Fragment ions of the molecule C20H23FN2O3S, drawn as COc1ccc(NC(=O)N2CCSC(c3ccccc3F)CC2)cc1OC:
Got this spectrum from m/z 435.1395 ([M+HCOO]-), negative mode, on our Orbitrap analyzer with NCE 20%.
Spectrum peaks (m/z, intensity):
S 30-100%: [210.0748]
M 5-30%: [389.1333 [C20H22FN2O3S-], 44.9977]
